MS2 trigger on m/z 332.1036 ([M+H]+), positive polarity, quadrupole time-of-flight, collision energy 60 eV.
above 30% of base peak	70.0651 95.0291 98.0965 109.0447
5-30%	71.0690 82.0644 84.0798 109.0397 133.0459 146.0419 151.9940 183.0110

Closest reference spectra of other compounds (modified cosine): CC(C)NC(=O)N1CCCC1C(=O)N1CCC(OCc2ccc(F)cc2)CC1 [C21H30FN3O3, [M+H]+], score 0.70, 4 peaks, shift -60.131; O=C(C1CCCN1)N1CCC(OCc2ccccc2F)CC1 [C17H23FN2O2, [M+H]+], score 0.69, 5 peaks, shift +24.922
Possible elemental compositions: C16H14FN3O4 (-1.5 ppm), C9H20ClFN5O3P (-4.0 ppm), C17H10FN7 (-5.6 ppm); 69 CHNOPSFCl formulas within 10 ppm
Determine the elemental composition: C16H14FN3O4
Annotated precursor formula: C16H15FN3O4+
What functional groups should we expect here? carboxylic acid, amide, benzene ring, pyrrolidine, aryl fluoride
In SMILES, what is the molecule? O=C(O)C1CCCN1C(=O)c1ccc(=O)n(-c2ccc(F)cc2)n1
